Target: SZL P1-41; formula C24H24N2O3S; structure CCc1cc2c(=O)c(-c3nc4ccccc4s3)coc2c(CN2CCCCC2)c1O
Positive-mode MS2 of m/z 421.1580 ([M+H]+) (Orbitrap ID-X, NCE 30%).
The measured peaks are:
> 58.065 3 <C3H8N+>
> 86.096 100 <C5H12N+>
> 336.069 37 <C19H14NO3S+>
> 421.159 4 <C24H25N2O3S+>
